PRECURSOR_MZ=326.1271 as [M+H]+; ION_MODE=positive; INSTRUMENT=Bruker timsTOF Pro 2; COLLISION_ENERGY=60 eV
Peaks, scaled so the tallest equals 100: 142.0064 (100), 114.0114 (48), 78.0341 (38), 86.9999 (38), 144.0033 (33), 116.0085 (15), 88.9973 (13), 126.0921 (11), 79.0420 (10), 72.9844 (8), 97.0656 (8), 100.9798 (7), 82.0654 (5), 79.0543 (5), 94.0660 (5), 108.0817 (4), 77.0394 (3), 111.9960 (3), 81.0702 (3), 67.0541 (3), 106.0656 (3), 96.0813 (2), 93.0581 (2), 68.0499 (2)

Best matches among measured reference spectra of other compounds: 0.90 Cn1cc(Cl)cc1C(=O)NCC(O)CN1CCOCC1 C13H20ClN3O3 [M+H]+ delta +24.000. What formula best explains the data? C15H20ClN3O3. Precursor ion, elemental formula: C15H21ClN3O3+. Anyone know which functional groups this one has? amide, pyrrolidine, aryl chloride. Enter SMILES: CNC(=O)C12CCOCC1CN(C(=O)c1cc(Cl)cn1C)C2.
